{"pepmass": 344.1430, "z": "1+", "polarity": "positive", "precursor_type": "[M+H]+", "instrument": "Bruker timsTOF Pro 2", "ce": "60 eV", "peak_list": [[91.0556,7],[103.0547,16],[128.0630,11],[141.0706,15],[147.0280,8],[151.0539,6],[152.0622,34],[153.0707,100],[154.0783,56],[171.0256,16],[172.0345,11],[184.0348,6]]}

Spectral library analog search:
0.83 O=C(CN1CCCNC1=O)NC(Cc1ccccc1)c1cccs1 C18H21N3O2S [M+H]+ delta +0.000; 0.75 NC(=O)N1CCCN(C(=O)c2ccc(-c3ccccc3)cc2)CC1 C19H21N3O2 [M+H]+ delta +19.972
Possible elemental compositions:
C18H21N3O2S (+0.8 ppm), C10H17N9O5 (+1.3 ppm), C10H26ClN7S2 (-6.5 ppm); 59 CHNOPSFCl formulas within 10 ppm
Suggest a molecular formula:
C18H21N3O2S
Which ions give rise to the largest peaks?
184.0348 C12H8S+, 103.0547 C8H7+, 91.0556 C7H7+
Compound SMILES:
NC1CCN(C(=O)C(=O)NC(Cc2ccccc2)c2cccs2)C1
What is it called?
2-(3-aminopyrrolidin-1-yl)-2-oxo-N-[2-phenyl-1-(thiophen-2-yl)ethyl]acetamide
